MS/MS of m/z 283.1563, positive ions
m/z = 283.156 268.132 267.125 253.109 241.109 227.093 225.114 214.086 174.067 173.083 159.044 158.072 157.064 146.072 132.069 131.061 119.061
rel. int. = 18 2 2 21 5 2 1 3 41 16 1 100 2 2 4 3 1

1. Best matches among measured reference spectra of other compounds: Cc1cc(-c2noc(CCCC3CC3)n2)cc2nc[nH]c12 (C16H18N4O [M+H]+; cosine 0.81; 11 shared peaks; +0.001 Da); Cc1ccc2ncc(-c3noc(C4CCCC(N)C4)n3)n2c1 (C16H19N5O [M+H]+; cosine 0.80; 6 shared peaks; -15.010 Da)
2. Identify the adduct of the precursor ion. [M+H]+
3. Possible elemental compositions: C13H27FOS2 (+1.0 ppm), C15H23ClN2O (-3.1 ppm), C16H18N4O (+3.4 ppm), C11H24FN2O3P (-6.5 ppm), C14H28Cl2O (-9.6 ppm); 20 CHNOPSFCl formulas within 10 ppm
4. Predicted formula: C16H18N4O
5. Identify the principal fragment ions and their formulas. 253.109 C14H13N4O+; 241.109 C13H13N4O+; 173.083 C9H9N4+; 132.069 C8H8N2+; 131.061 C8H7N2+
6. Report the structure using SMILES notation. Cc1cc(-c2noc(C(C)(C)C3CC3)n2)cc2nc[nH]c12
7. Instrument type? Bruker timsTOF Pro 2
8. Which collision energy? 40 eV
